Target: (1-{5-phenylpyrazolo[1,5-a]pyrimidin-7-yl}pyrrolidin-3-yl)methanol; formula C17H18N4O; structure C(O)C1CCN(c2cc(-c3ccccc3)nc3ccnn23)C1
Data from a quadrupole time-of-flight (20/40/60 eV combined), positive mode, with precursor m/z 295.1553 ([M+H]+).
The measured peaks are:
[295.1559:1.00] (C17H19N4O+); [223.0984:0.23] (C13H11N4+); [128.0499:0.21]; [249.1138:0.05] (C15H13N4+); [211.0983:0.04] (C12H11N4+); [104.0496:0.03]; [277.1447:0.03] (C17H17N4+); [263.1291:0.03] (C16H15N4+); [169.0769:0.03]; [196.0875:0.03] (C12H10N3+);
[101.0386:0.02]
